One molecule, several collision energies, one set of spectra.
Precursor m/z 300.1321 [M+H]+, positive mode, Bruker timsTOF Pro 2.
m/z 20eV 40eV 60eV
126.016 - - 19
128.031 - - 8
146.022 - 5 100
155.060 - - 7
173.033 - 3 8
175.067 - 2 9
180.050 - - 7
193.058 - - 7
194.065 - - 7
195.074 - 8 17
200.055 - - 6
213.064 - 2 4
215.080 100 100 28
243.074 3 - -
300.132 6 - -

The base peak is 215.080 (C10H10F3N2+) when the collision energy is low and 146.022 (C6H3F3N+) when it is high.
FORMULA: C14H16F3N3O
SMILES: O=C(NC1CC1)C1CCCN1c1cccc(C(F)(F)F)n1
